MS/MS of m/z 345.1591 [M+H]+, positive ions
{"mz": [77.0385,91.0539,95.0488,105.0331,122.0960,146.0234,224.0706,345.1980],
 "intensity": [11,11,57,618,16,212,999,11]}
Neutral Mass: 344.1525
Candidate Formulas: C17H21ClN6 (+0.6 ppm), C22H20N2O2 (-1.9 ppm), C15H17FN8O (+2.6 ppm), C12H29N2O5PS (-4.8 ppm); 31 CHNOPSFCl formulas within 5 ppm
Formula: C22H20N2O2
Fragments: 224.0706 C14H10NO2+; 146.0234 C8H4NO2+; 105.0331 C7H5O+
Smiles: Cc1cccc(C)c1NC(=O)c1ccccc1NC(=O)c1ccccc1
Instrument: Orbitrap ID-X
Collision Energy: NCE 15/20/60 merged
